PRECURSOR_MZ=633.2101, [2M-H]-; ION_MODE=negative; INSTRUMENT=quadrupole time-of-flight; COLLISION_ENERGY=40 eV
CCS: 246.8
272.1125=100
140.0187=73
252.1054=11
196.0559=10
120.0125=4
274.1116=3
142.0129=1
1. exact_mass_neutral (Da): 317.1097
2. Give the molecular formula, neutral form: C14H20FNO4S
3. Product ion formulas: 272.1125 C13H19FNO2S-, 140.0187 C3H7FNO2S-, 120.0125 C3H6NO2S-
4. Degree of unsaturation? 5
5. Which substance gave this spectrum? 2-{3-[(2-fluoroethyl)(methyl)sulfamoyl]-2,4,6-trimethylphenyl}acetic acid
6. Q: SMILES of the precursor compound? Cc1cc(C)c(S(=O)(=O)N(C)CCF)c(C)c1CC(=O)O
